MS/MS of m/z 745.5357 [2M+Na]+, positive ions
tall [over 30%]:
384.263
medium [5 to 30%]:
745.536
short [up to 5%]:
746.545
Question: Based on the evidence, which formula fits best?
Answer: C21H35N3O2
Question: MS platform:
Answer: Bruker timsTOF Pro 2
Question: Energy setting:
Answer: 20 eV
Question: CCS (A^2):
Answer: 284.4
